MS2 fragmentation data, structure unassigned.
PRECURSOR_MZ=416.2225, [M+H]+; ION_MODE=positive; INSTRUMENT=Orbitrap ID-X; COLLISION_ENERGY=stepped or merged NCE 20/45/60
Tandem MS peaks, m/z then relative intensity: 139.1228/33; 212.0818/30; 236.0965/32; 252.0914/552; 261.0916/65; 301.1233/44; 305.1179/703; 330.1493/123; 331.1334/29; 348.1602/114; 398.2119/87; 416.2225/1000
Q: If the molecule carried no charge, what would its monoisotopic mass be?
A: 415.2154
Q: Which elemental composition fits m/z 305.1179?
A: C13H17N6OS+
Q: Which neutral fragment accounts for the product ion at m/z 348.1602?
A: C5H8
Q: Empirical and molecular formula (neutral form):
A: C20H29N7OS
Q: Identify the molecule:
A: 4-[6-(4-CYCLOPENTYLPIPERAZINE-1-CARBONYL)-2-METHYL-2H-PYRAZOLO[3,4-D]PYRIMIDIN-4-YL]THIOMORPHOLINE
Q: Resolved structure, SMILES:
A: Cn1cc2c(N3CCSCC3)nc(C(=O)N3CCN(C4CCCC4)CC3)nc2n1
